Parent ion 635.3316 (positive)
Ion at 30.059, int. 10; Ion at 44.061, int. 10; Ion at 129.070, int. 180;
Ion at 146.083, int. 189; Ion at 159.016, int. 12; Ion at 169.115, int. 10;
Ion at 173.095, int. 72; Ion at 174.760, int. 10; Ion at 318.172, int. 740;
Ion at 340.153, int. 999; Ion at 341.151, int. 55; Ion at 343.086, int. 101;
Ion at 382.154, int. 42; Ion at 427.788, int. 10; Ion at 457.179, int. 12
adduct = [2M+H]+
formula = C18H23NO4
fragments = 318.172 C18H24NO4+, 173.095 C12H13O+, 146.083 C6H12NO3+, 129.070 C10H9+
name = 2-{4-[2-(1,2,3,4-tetrahydronaphthalen-2-yl)acetyl]morpholin-2-yl}acetic acid
smiles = O=C(CC1CCc2ccccc2C1)N1CCOC(CC(=O)O)C1
instrument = Bruker timsTOF Pro 2
collision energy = 40 eV
ccs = 240.6
